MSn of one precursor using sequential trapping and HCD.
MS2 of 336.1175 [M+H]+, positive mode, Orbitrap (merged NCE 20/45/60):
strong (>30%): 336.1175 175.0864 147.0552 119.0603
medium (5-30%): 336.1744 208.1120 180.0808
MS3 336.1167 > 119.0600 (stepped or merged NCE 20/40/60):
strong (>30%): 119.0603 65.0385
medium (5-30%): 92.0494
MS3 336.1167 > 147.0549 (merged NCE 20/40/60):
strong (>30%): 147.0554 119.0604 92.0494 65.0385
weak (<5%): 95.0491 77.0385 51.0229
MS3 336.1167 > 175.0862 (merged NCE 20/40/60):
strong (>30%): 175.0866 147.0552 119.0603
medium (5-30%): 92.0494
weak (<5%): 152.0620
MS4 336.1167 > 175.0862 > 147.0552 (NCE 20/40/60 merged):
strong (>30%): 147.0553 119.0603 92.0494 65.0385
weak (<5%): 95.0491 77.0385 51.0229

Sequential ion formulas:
C19H18N3OS+ -(C12H11NOS)-> C7H7N2+
C19H18N3OS+ -(C11H11NS)-> C8H7N2O+
C19H18N3OS+ -(C9H7NS)-> C10H11N2O+ -(C2H4)-> C8H7N2O+
formula	C19H17N3OS
name	1-[3-(quinolin-8-ylsulfanyl)propyl]-2,3-dihydro-1H-1,3-benzodiazol-2-one
smiles	O=c1[nH]c2ccccc2n1CCCSc1cccc2cccnc12
